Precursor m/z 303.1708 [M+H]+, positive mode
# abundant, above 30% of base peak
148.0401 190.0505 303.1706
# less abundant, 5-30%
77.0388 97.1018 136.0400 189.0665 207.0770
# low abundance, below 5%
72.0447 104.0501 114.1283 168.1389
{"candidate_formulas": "C17H22N2O3 (+1.6 ppm), C10H19FN8O2 (+6.7 ppm), C17H22F4 (-7.4 ppm); 21 CHNOPSFCl formulas within 10 ppm", "formula": "C17H22N2O3", "rdbe": "8", "smiles": "C1CCCC(C)C1NC(=O)CCn1c(=O)oc2ccccc21", "instrument": "Bruker timsTOF Pro 2", "collision_energy": "stepped 20/40/60 eV", "ccs": "175.1"}
